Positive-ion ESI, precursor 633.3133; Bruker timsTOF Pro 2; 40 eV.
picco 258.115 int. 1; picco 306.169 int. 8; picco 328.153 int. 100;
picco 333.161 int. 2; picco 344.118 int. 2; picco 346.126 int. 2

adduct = [2M+Na]+
formula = C17H23NO4
fragments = 328.153 C17H23NNaO4+
